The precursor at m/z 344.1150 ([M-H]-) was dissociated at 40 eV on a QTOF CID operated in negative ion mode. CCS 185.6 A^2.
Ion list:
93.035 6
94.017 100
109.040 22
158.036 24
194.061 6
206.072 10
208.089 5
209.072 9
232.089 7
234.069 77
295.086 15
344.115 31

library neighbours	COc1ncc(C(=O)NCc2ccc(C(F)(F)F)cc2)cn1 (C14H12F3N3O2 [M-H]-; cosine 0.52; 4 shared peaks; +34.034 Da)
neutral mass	345.1226
formula	C19H15N5O2
fragments	234.069 C14H8N3O-; 158.036 C8H4N3O-; 109.040 C5H5N2O-
smiles	COc1cc(C(=O)Nc2nc3ccccc3n2-c2ccccc2)ncn1
